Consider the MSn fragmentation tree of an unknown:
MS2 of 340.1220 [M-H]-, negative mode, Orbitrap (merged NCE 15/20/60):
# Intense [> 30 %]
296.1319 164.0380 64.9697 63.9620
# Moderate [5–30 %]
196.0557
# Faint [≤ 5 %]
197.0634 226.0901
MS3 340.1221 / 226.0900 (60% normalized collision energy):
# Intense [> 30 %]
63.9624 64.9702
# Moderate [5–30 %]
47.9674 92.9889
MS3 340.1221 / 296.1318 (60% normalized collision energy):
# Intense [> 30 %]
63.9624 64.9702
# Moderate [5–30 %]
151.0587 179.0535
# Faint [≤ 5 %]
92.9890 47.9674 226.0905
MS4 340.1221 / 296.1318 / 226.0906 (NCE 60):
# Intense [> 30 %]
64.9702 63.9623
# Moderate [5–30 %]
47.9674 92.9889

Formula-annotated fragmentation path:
C16H22NO5S-, minus C5H6O3 gives C11H16NO2S-
C16H22NO5S-, minus CO2 gives C15H22NO3S-, minus C4H6O gives C11H16NO2S-
1. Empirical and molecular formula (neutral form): C16H23NO5S
2. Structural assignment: Cc1cc(C)c(S(=O)(=O)N(C)C2CCOC2)c(C)c1CC(=O)O
